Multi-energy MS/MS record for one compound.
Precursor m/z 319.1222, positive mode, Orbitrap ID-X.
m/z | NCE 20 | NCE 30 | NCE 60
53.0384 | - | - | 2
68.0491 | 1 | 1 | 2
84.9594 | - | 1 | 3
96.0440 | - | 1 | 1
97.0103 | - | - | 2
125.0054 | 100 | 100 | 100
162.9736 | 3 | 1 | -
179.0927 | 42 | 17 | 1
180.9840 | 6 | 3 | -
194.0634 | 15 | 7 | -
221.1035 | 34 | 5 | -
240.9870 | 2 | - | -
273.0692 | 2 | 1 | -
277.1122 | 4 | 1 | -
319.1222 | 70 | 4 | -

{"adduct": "[M+H]+", "formula": "C15H18N4O2S", "smiles": "CC(=O)Nc1cnn(C2CCN(C(=O)c3cc(C)cs3)C2)c1"}
